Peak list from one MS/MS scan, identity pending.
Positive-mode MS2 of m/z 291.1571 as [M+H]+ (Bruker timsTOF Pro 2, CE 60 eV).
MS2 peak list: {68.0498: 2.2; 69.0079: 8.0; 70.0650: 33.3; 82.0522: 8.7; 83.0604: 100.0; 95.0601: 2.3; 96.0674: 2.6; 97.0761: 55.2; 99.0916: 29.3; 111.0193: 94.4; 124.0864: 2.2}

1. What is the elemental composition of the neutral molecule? C13H18N6O2
2. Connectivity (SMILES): CN1CCN(C(=O)Nc2ccon2)CC1c1nccn1C
